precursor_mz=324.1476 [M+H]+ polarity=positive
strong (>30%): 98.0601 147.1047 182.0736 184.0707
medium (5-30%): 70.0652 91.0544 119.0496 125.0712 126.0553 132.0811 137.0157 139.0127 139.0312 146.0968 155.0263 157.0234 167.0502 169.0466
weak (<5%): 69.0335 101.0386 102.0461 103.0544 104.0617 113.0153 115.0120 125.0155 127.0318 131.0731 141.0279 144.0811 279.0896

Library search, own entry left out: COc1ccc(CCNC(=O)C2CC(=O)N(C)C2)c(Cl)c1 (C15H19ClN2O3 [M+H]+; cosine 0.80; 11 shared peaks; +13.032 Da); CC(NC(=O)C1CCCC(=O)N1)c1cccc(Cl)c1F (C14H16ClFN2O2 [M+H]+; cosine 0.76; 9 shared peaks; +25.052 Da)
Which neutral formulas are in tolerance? C16H22ClN3O2 (+0.8 ppm), C10H22F4N3O2P (+5.4 ppm), C9H19ClFN9O (+5.6 ppm), C12H26N3O3PS (-9.1 ppm); 35 CHNOPSFCl formulas within 10 ppm
From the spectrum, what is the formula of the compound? C16H22ClN3O2
Precursor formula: C16H23ClN3O2+
Assign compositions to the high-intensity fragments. 182.0736 C10H13ClN+; 147.1047 C10H13N+; 146.0968 C10H12N+; 137.0157 C8H6Cl+; 98.0601 C5H8NO+
Hallmark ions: 91.0544 = benzyl/tropylium, 70.0652 = pyrrolinium (proline/pyrrolidine immonium)
Compound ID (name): N-[1-(4-chlorophenyl)-2-(dimethylamino)ethyl]-2-(2-oxopyrrolidin-1-yl)acetamide
What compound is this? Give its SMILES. C1CCN(CC(=O)NC(CN(C)C)c2ccc(Cl)cc2)C1=O
MS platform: Bruker timsTOF Pro 2
CE: 40 eV
CCS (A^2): 177.3
